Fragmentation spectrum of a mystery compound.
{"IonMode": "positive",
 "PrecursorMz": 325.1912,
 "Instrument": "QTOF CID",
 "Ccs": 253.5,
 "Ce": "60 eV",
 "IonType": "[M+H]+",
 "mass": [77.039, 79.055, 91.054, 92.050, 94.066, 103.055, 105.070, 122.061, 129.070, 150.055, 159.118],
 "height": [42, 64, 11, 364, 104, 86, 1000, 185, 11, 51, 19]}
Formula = C20H24N2O2
Smiles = Cc1cccc(C2(NC(=O)Cn3cccc(C)c3=O)CCCC2)c1
